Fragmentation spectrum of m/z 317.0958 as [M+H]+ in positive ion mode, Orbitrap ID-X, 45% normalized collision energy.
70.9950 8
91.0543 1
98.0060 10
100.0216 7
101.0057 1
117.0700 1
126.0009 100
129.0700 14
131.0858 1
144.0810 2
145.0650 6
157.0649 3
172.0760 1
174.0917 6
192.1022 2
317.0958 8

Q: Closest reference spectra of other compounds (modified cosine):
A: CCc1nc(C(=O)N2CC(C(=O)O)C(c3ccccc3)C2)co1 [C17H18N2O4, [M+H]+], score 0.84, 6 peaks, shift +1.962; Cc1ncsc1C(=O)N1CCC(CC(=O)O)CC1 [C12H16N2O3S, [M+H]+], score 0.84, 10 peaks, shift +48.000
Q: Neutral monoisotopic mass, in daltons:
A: 316.0882
Q: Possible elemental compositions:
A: C14H10F2N6O (+0.3 ppm), C16H16N2O3S (+1.1 ppm), C12H19ClF2O5 (-1.2 ppm), C11H19F3N2OS2 (-1.8 ppm); 34 CHNOPSFCl formulas within 5 ppm
Q: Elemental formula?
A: C16H16N2O3S
Q: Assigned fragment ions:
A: 129.0700 C10H9+; 126.0009 C5H4NOS+; 98.0060 C4H4NS+
Q: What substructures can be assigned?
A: carboxylic acid; amide; benzene ring; pyrrolidine; thiazole
Q: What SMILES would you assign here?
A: Cc1ncsc1C(=O)N1CC(C(=O)O)C(c2ccccc2)C1
